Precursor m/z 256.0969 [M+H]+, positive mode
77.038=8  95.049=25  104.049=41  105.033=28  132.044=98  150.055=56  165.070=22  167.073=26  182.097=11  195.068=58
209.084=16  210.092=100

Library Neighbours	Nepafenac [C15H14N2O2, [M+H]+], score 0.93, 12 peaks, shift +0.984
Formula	C15H13NO3
Precursor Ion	C15H14NO3+
Fragments	210.092 C14H12NO+, 195.068 C13H9NO+, 167.073 C12H9N+, 165.070 C13H9+, 150.055 C8H8NO2+, 132.044 C8H6NO+, 105.033 C7H5O+, 104.049 C7H6N+
Diagnostic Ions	105.033 = benzoyl, 77.038 = phenyl
Class	Benzenoids > Benzene and substituted derivatives > Benzophenones
Smiles	Nc1c(CC(=O)O)cccc1C(=O)c1ccccc1
Name	Amfenac
Instrument	Orbitrap ID-X
Collision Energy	NCE 60
